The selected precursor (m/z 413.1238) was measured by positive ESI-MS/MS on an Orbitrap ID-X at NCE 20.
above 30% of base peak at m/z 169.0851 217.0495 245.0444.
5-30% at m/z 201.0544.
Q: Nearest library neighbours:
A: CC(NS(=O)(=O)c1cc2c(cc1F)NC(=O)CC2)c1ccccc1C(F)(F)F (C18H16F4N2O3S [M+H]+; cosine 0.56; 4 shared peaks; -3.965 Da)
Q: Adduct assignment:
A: [M+H]+
Q: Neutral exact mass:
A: 412.1158
Q: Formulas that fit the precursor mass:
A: C22H20O8 (+1.7 ppm), C10H27Cl2N6O5P (+1.9 ppm), C13H25ClF4N4S2 (+4.8 ppm); 107 CHNOPSFCl formulas within 5 ppm
Q: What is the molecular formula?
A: C22H20O8
Q: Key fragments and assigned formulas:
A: 245.0444 C13H9O5+, 217.0495 C12H9O4+, 201.0544 C12H9O3+, 169.0851 C9H13O3+
Q: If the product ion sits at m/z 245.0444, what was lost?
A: C9H12O3
Q: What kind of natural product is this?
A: Shikimates and Phenylpropanoids; Lignans
Q: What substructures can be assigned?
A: lactone, ketone, methoxy, benzene ring
Q: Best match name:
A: Podophyllotoxone
Q: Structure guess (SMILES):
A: COc1cc(C2c3cc4c(cc3C(=O)C3COC(=O)C32)OCO4)cc(OC)c1OC
Q: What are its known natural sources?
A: Sinopodophyllum hexandrum, Podophyllum peltatum, among others
